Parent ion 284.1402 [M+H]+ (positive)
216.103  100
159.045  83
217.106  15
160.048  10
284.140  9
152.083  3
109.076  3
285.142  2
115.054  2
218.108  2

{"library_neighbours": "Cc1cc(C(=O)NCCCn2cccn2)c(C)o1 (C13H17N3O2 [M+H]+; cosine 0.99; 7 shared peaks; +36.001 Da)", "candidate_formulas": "C11H20F3N3S (-0.3 ppm), C10H23Cl2N5 (-0.5 ppm), C14H22NO3P (-2.8 ppm), C16H17N3O2 (+3.0 ppm), C10H19F2N3O4 (-5.1 ppm); 20 CHNOPSFCl formulas within 10 ppm", "formula": "C16H17N3O2", "smiles": "CC(Cn1cccn1)NC(=O)C1=Cc2ccccc2OC1", "instrument": "Bruker timsTOF Pro 2", "collision_energy": "20 eV", "ccs": "168.9"}
